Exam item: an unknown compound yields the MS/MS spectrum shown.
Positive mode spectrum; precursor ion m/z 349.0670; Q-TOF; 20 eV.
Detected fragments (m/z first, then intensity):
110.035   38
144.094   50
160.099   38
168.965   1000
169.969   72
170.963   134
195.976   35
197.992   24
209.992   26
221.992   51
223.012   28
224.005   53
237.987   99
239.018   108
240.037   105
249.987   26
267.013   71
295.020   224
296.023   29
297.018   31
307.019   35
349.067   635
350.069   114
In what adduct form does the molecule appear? [M+H]+. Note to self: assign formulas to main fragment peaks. 295.020 C11H12BrN4O+, 240.037 C11H15BrN+, 237.987 C10H9BrNO+, 221.992 C10H9BrN+, 168.965 C7H6Br+. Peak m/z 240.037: C11H15BrN+. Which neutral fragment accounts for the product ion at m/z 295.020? C4H6. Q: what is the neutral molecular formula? C15H17BrN4O. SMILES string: Cc1n[nH]nc1C(=O)N(Cc1cccc(Br)c1)CC1CC1.
